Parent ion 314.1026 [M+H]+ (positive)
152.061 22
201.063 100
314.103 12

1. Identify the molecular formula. C13H11F4N5
2. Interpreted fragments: 201.063 C9H8F3N2+; 152.061 C7H7FN3+
3. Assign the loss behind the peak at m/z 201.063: C4H4FN3
4. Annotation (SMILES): c1c(C(F)(F)F)ccnc1N1CC(Nc2ncncc2F)C1
5. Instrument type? Orbitrap ID-X
6. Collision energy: 30% (normalized)
